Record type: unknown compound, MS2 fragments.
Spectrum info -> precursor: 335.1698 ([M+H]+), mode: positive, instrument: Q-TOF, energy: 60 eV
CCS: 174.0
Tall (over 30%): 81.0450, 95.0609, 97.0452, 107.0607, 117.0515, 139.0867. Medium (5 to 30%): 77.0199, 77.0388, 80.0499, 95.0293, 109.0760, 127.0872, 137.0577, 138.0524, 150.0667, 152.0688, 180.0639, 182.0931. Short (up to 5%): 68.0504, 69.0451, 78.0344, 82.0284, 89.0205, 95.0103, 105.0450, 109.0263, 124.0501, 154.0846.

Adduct [M+H]+ -> M = 335.1698 - 1.0073 = 334.1625 Da
Of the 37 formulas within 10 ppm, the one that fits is C14H21F3N4O2 (+2.6 ppm, RDBE 5).
Going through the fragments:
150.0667 C7H8N3O+, loss of C7H14F3NO
139.0867 C7H11N2O+, loss of C7H11F3N2O
117.0515 C6H7F2+, loss of C8H15FN4O2
107.0607 C6H7N2+, loss of C8H15F3N2O2
97.0452 C6H6F+, loss of C8H16F2N4O2
95.0609 C5H7N2+, loss of C9H15F3N2O2
81.0450 C4H5N2+, loss of C10H17F3N2O2
Compound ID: N-{[1-(2-methoxyethyl)-1H-pyrazol-4-yl]methyl}-3-(trifluoromethyl)piperidine-1-carboxamide; molecular formula C14H21F3N4O2; SMILES COCCn1cc(CNC(=O)N2CCCC(C(F)(F)F)C2)cn1
